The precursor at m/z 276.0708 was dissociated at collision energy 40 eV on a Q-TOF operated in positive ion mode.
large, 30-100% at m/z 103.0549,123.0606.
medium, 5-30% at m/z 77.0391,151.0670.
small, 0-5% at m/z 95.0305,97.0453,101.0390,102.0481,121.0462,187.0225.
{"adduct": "[M+H]+", "candidate_formulas": "C12H10FN5S (-2.1 ppm), C11H14FNO4S (+2.8 ppm), C7H13N7OS2 (+4.4 ppm); 31 CHNOPSFCl formulas within 10 ppm", "formula": "C11H14FNO4S", "fragments": "123.0606 C8H8F+; 77.0391 C6H5+", "groups": "carboxylic acid, sulfonamide, benzene ring, aryl fluoride", "smiles": "Cc1cc(S(=O)(=O)N(C)CC(=O)O)cc(C)c1F"}
